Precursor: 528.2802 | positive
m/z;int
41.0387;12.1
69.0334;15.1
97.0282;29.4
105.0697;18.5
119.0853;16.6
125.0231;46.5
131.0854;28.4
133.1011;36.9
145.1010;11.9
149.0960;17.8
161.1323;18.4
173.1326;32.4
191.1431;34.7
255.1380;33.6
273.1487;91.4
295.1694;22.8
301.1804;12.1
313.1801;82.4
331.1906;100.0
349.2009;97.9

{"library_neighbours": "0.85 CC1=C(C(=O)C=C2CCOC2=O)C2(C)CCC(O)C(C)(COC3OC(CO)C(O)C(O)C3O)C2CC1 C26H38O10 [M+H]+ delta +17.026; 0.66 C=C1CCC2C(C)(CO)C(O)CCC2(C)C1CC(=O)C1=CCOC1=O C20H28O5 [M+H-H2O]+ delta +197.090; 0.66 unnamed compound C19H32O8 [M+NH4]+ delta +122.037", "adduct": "[M+NH4]+", "formula": "C26H38O10", "rdbe": "8", "class": "Prenol lipids / Terpene glycosides", "smiles": "C=C1CCC2C(C)(CO)C(OC3OC(CO)C(O)C(O)C3O)CCC2(C)C1C(=O)CC1=CCOC1=O", "instrument": "Orbitrap ID-X, MSn scans merged into one pseudo-MS2", "collision_energy": "merged NCE 15/20/40/60"}
